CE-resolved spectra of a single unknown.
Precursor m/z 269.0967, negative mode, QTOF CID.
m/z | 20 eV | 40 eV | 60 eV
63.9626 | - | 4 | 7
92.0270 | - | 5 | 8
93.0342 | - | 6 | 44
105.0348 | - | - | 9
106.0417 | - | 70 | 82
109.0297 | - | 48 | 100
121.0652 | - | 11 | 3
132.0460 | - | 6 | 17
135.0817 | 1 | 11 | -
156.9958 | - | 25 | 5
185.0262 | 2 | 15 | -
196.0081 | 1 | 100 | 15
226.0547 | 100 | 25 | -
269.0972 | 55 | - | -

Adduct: [M-H]-
Write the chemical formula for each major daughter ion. 226.0547 C10H12NO3S-, 196.0081 C8H6NO3S-, 185.0262 C8H9O3S-, 156.9958 C6H5O3S-, 121.0652 C8H9O-, 106.0417 C7H6O-, 93.0342 C6H5O-
Deduce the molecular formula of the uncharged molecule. C12H18N2O3S
Structure, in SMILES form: CCOc1cccc(S(=O)(=O)NC2CC(N)C2)c1
